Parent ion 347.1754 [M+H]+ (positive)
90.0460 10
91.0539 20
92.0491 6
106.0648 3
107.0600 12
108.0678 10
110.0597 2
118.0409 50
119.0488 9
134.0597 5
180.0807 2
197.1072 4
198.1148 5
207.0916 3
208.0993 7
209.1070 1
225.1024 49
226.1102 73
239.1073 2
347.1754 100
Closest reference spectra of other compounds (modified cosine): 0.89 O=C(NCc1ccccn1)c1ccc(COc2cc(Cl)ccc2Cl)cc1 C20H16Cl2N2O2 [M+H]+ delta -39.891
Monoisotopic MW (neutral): 346.1681
Formula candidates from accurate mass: C22H22N2O2 (0.0 ppm), C11H27FN4O5S (-1.4 ppm), C17H25F3N2S (-2.7 ppm); 25 CHNOPSFCl formulas within 5 ppm
Q: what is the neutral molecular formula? C22H22N2O2
Write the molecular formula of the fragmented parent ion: C22H23N2O2+
Q: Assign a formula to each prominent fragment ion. 226.1102 C14H14N2O+, 225.1024 C14H13N2O+, 118.0409 C8H6O+, 107.0600 C6H7N2+, 91.0539 C7H7+
Any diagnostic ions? 91.0539 = benzyl/tropylium
Any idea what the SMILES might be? Cc1ccc(OCc2ccc(C(=O)NCc3cccnc3)cc2)cc1C
Instrument: Orbitrap ID-X
Collision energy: stepped or merged NCE 20/30/60
